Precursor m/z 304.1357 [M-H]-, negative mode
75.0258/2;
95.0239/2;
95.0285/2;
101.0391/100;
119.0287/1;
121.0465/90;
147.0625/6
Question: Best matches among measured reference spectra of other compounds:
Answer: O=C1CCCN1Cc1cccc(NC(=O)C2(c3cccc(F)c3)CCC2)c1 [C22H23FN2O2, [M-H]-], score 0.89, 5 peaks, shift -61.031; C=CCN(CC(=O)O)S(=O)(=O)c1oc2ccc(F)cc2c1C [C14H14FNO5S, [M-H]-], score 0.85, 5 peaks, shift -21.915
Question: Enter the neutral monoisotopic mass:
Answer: 305.1427
Question: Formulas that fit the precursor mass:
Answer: C17H20FNO3 (+0.8 ppm), C12H23F4NOS (-2.2 ppm), C12H23N3O4S (+6.7 ppm); 26 CHNOPSFCl formulas within 10 ppm
Question: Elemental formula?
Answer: C17H20FNO3
Question: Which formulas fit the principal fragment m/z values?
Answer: 147.0625 C10H8F-; 121.0465 C8H6F-; 101.0391 C8H5-
Question: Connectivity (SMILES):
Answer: CC1(C(=O)O)CCN(C(=O)C2(c3cccc(F)c3)CCC2)C1
Question: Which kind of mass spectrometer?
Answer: Bruker timsTOF Pro 2
Question: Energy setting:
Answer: 60 eV
Question: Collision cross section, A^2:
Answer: 184.7
